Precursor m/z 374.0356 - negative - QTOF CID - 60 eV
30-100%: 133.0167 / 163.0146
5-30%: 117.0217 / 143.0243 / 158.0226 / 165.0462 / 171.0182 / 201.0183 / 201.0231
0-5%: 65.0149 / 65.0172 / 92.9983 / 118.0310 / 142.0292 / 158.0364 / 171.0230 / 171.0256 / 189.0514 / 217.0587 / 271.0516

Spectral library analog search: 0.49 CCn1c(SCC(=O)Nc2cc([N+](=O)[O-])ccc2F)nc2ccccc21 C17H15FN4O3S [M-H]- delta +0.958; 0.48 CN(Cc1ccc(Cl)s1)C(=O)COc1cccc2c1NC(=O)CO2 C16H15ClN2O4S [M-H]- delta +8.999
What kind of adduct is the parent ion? [M-H]-
What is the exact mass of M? 375.0422
Proposed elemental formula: C17H11ClFN3O4
Resolved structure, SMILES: c1cc([N+](=O)[O-])cc(NC(=O)c2c(-c3ccccc3Cl)noc2C)c1F
